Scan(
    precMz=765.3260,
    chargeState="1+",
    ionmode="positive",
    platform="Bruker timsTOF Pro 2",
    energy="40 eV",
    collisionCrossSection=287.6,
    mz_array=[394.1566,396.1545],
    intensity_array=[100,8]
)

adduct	[2M+Na]+
formula	C20H25N3O2S
